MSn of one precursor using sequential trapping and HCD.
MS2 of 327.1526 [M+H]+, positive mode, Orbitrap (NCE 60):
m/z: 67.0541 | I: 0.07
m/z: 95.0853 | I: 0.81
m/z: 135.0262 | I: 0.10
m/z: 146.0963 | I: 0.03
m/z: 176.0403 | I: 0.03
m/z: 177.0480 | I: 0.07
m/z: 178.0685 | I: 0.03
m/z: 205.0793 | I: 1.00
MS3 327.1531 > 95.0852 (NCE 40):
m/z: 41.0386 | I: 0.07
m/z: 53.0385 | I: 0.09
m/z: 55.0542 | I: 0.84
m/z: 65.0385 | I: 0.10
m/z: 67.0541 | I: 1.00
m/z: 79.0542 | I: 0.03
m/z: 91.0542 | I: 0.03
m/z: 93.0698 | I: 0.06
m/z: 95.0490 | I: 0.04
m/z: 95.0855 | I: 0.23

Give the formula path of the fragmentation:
C19H23N2OS+ -(C12H12N2OS)-> C7H11+
FORMULA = C19H22N2OS
SMILES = CCc1ccc(-c2csc(NC(=O)C3CC4CCC3C4)n2)cc1
